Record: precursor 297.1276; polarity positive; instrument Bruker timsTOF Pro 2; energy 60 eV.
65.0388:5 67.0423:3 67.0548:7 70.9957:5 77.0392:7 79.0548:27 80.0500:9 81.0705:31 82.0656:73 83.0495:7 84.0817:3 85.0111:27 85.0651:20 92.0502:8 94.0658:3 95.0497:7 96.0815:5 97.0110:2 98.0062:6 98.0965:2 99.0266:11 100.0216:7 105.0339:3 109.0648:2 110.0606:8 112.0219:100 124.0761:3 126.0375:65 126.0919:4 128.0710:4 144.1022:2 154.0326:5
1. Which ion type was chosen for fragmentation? [M+H]+
2. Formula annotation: C14H20N2O3S
3. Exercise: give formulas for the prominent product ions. 126.0375 C6H8NS+; 112.0219 C5H6NS+; 92.0502 C6H6N+; 85.0651 C5H9O+; 82.0656 C5H8N+; 81.0705 C6H9+; 80.0500 C5H6N+; 79.0548 C6H7+
4. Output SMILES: c1nc(C)c(CCC(=O)N2CCC(CC(=O)O)CC2)s1
5. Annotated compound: 2-{1-[3-(4-methyl-1,3-thiazol-5-yl)propanoyl]piperidin-4-yl}acetic acid
